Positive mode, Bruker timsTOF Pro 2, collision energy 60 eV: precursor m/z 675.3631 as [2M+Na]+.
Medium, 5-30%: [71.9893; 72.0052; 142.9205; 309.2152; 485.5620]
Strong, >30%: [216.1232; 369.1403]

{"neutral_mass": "326.1855", "precursor_ion": "C34H44N12NaO2+", "formula": "C17H22N6O", "smiles": "CCCn1nnnc1CN1CCCC(c2nc3ccccc3o2)C1", "name": "2-{1-[(1-propyl-1H-1,2,3,4-tetrazol-5-yl)methyl]piperidin-3-yl}-1,3-benzoxazole"}
